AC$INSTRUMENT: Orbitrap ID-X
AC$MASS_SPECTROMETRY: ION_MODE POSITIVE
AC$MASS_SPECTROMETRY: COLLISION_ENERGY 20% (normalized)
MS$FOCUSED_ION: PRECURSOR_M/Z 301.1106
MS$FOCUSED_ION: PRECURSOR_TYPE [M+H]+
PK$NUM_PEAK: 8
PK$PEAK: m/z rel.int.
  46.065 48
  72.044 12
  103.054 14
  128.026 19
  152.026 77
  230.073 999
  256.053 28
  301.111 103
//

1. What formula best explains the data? C17H17ClN2O
2. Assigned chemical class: Organoheterocyclic compounds / Benzoxazines
3. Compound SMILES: CCN=C1Nc2ccc(Cl)cc2C(C)(c2ccccc2)O1
